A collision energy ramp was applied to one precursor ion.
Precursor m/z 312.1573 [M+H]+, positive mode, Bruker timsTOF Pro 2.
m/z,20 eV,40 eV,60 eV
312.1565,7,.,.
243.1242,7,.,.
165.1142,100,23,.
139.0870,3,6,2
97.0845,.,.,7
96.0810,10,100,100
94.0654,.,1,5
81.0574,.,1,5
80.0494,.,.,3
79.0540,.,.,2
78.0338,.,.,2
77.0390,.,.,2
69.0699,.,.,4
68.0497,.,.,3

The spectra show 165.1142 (C8H13N4+) as the strongest signal at low energy, with 96.0810 (C6H10N+) taking its place at high energy.
Formula: C15H17N7O
Smiles: c1ccc(-c2noc(CN3CCCC3Cn3cncn3)n2)nc1
